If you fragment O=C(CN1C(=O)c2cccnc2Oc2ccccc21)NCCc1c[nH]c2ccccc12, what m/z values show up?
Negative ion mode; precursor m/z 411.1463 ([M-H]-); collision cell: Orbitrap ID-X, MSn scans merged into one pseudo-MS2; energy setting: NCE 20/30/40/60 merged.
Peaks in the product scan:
strong | 107.0377 [C6H5NO-]; 165.0666 [C8H9N2O2-]
medium | 41.9983 [CNO-]; 58.0297 [C2H4NO-]; 93.0346 [C6H5O-]; 118.0299 [C7H4NO-]; 120.0454 [C7H6NO-]; 122.0611 [C7H8NO-]; 133.0407 [C7H5N2O-]; 148.0403 [C8H6NO2-]; 161.0349 [C8H5N2O2-]; 197.0717 [C12H9N2O-]; 225.0666 [C13H9N2O2-]; 233.0719; 411.1455 [C24H19N4O3-]
weak | 132.0328 [C7H4N2O-]; 147.0560 [C8H7N2O-]; 170.0609 [C11H8NO-]; 250.0617 [C14H8N3O2-]; 268.0723 [C14H10N3O3-]
